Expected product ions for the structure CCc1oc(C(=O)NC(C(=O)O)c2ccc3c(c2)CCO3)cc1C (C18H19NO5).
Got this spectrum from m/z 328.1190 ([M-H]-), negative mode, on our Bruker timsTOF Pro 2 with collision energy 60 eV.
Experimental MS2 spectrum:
strong (>30%): 109.0650
medium (5-30%): 108.0576 107.0490 93.0339
weak (<5%): 108.0449 222.0531 118.0293 198.0568
